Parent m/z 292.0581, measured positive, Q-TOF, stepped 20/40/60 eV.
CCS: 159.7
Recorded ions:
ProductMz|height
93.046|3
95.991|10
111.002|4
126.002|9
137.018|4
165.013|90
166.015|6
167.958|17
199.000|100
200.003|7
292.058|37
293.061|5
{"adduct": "[M+H]+", "formula": "C13H13N3OS2", "smiles": "Cn1c(SC2CCC(C#N)C2)nc2ccsc2c1=O"}
